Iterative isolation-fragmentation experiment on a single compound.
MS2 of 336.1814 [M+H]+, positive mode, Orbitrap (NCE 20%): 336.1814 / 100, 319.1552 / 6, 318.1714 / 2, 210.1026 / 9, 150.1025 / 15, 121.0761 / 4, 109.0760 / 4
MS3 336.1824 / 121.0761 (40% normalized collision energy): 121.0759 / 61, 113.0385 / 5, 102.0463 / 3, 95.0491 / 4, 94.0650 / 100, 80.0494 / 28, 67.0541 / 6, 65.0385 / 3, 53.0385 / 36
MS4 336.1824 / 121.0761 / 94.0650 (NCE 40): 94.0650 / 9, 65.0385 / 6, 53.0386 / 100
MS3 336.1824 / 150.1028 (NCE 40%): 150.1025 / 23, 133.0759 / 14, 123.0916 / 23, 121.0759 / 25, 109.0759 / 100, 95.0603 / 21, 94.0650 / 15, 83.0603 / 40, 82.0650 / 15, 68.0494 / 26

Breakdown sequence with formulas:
C19H22N5O+, minus C12H13N3O gives C7H9N2+, minus CHN gives C6H8N+
C19H22N5O+, minus C11H10N2O gives C8H12N3+
Elemental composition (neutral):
C19H21N5O
SMILES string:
c1(C)cc(C(=O)N2CC(N)C(c3cn(C)cn3)C2)nc2ccccc12
